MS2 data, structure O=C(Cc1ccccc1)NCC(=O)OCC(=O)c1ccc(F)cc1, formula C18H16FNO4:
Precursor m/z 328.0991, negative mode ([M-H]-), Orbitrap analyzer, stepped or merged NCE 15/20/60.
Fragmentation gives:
(41.9980 | 7) <CNO->
(95.0296 | 34) <C6H4F->
(102.0190 | 2) <C3H4NO3->
(117.0339 | 2) <C8H5O->
(123.0244 | 2)
(137.0402 | 4)
(139.0193 | 3)
(153.0349 | 100)
(162.0552 | 6) <C9H8NO2->
(165.0349 | 4)
(174.0552 | 11) <C10H8NO2->
(328.0977 | 7) <C18H15FNO4->
